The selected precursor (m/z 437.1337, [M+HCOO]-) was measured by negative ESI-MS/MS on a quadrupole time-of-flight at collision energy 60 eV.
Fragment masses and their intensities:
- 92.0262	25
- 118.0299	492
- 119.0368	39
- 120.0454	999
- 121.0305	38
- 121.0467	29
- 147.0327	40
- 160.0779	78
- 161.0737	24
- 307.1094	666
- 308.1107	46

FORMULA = C20H19F3N2O3
SMILES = O=C(NCc1ccc(OCC(F)(F)F)cc1)c1cccc(N2CCCC2=O)c1
